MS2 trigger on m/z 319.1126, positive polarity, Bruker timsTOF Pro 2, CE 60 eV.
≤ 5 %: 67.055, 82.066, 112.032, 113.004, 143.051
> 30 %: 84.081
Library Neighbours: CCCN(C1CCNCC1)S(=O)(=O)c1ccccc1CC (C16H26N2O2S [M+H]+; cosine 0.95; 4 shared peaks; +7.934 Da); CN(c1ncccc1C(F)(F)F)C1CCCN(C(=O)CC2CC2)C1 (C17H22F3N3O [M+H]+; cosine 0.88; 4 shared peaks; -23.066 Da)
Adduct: [M+H]+
Neutral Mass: 318.1050
Candidate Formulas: C13H19FN2O4S (+1.2 ppm), C10H20F2N2O5S (-2.4 ppm), C11H24FO5PS (-4.0 ppm), C11H23ClO8 (-8.9 ppm), C9H21ClFN4O3P (+9.2 ppm); 65 CHNOPSFCl formulas within 10 ppm
Formula: C13H19FN2O4S
Diagnostic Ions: 84.081 = tetrahydropyridinium (piperidine type)
Groups: methoxy; secondary amine; sulfonamide; benzene ring; piperidine; aryl fluoride
Smiles: COc1cc(F)c(S(=O)(=O)NC2CCCNC2)cc1OC
